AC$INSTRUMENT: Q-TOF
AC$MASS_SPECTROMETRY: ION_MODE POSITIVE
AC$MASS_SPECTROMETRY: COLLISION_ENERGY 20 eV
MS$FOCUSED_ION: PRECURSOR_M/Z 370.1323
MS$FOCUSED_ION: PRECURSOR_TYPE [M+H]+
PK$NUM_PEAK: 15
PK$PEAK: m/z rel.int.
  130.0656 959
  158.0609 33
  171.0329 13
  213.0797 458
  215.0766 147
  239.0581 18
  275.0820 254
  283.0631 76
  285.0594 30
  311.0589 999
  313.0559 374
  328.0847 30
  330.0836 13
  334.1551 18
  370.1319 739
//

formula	C20H20ClN3O2
smiles	CC(C)NC(=O)c1ccc(Cl)c(NC(=O)Cc2c[nH]c3ccccc23)c1
